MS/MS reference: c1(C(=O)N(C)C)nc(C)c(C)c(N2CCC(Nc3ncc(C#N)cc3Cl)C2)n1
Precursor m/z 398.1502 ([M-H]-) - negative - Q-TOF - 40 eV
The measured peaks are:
115.0320 3
116.0253 30 C6H2N3-
129.0453 7 C8H5N2-
142.0402 3 C8H4N3-
151.0066 60 C7H4ClN2-
152.0017 54 C6H3ClN3-
156.0559 49 C9H6N3-
165.0227 3 C8H6ClN2-
165.1148 9 C8H13N4-
178.0865 3
190.0182 10 C9H5ClN3-
192.0334 100 C9H7ClN3-
193.1093 71 C9H13N4O-
219.1233 6 C11H15N4O-
362.1723 8 C19H20N7O-
398.1484 25 C19H21ClN7O-
